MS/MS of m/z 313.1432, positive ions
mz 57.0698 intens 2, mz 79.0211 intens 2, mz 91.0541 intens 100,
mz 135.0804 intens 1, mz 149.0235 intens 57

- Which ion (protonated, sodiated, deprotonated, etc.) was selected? [M+H]+
- Formula: C19H20O4
- What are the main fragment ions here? 149.0235 C8H5O3+, 91.0541 C7H7+
- Identify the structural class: Benzenoids > Benzene and substituted derivatives > Benzoic acids and derivatives
- Contained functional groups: ester; benzene ring
- Tentative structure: CCCCOC(=O)c1ccccc1C(=O)OCc1ccccc1
- Compound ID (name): Benzyl butyl phthalate
- Instrument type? Orbitrap ID-X
- Which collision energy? 20% (normalized)
